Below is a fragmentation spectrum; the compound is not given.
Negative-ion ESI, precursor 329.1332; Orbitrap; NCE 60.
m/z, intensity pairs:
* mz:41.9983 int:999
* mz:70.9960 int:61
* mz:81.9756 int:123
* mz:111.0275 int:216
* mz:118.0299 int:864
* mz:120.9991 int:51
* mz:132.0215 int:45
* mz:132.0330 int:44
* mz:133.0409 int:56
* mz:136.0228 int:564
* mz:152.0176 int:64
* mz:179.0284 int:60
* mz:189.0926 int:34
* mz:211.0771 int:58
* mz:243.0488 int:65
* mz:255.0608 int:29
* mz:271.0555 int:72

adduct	[M-H]-
neutral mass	330.1402
precursor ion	C18H21N2O2S-
fragments	271.0555 C14H11N2O2S-, 136.0228 C7H6NS-, 118.0299 C7H4NO-, 111.0275 C6H7S-, 41.9983 CNO-
diagnostic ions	41.9983 = cyanate
formula	C18H22N2O2S
rdbe	9
groups	amide, benzene ring, thiophene
name	N'-(3-butoxybenzylidene)-4,5-dimethyl-3-thiophenecarbohydrazide
smiles	CCCCOc1cccc(C=NNC(=O)c2csc(C)c2C)c1
